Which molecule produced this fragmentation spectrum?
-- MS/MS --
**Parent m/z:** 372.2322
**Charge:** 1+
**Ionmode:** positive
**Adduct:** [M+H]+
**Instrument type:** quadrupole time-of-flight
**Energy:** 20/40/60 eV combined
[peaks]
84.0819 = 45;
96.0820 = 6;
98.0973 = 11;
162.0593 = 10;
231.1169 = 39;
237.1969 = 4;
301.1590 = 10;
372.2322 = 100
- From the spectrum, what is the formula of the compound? C18H33N3O3S
- Connectivity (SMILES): CC1CCCC(C)N1C(=O)CN1CCC(S(=O)(=O)N2CCCC2)CC1
- Structure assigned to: 1-(2,6-dimethylpiperidin-1-yl)-2-[4-(pyrrolidine-1-sulfonyl)piperidin-1-yl]ethan-1-one
